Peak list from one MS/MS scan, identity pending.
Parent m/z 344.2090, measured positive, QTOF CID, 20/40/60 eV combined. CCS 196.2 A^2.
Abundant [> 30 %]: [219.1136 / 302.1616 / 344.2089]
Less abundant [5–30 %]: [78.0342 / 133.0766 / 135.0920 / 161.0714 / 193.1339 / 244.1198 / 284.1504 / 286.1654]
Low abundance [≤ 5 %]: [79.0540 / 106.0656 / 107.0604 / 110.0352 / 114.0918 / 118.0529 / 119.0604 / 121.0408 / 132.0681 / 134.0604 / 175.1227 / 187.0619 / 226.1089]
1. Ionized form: [M+H]+
2. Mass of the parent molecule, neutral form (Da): 343.2008
3. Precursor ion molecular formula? C18H26N5O2+
4. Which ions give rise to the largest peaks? 302.1616 C15H20N5O2+; 219.1136 C12H15N2O2+; 135.0920 C8H11N2+
5. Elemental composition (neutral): C18H25N5O2
6. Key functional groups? amide, pyridine, morpholine, pyrazole
7. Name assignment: 6-(2,6-dimethylmorpholin-4-yl)-N-[1-(propan-2-yl)-1H-pyrazol-5-yl]pyridine-3-carboxamide
8. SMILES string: CC1CN(c2ccc(C(=O)Nc3ccnn3C(C)C)cn2)CC(C)O1
